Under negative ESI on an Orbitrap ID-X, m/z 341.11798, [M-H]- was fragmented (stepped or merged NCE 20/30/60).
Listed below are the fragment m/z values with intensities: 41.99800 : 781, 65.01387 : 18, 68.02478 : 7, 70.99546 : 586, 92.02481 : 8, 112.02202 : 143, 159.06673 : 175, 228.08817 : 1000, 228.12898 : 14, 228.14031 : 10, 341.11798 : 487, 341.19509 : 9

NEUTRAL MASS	342.1263
PRECURSOR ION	C16H17N6OS-
FRAGMENTS	228.08817 C11H10N5O-, 159.06673 C8H7N4-, 112.02202 C5H6NS-, 41.99800 CNO-
DIAGNOSTIC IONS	41.99800 = cyanate
FORMULA	C16H18N6OS
RDBE	11
GROUPS	amide, thiazole, pyrimidine
SMILES	Cc1nc(C)c(C(=O)NCCNc2cc(-n3cccc3)ncn2)s1
